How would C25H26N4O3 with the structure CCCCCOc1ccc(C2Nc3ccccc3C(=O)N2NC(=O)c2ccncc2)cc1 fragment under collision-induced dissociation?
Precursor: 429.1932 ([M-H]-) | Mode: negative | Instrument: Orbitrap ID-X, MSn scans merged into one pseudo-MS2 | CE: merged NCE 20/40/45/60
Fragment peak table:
429.193|32
310.155|2
307.144|2
265.072|3
237.066|3
236.058|4
223.064|9
222.067|8
222.056|38
194.061|3
162.031|11
145.041|41
136.051|4
134.048|3
122.024|2
121.040|4
118.030|100
90.035|8
41.998|19
